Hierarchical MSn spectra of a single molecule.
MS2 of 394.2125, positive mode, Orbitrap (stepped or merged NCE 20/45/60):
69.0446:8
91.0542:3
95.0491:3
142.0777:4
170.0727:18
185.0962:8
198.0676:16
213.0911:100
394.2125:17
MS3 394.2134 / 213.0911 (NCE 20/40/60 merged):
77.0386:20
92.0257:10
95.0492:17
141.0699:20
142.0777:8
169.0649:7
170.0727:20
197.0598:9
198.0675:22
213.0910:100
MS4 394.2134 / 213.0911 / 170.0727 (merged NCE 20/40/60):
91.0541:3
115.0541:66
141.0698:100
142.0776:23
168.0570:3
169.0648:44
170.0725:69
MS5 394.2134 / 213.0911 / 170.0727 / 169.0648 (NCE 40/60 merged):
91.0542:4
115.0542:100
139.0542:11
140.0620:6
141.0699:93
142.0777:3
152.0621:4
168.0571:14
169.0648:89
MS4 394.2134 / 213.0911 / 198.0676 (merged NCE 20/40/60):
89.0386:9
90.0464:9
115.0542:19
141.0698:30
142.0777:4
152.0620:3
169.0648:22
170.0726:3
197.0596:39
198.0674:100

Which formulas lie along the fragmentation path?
C23H28N3O3+, minus C9H15N3O gives C14H13O2+, minus C2H3O gives C12H10O+, minus H gives C12H9O+
C23H28N3O3+, minus C9H15N3O gives C14H13O2+, minus CH3 gives C13H10O2+
- The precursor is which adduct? [M+H]+
- State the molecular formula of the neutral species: C23H27N3O3
- Give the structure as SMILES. COc1ccccc1Oc1ccc(CNC2CC(Cn3ccnc3)CC2O)cc1
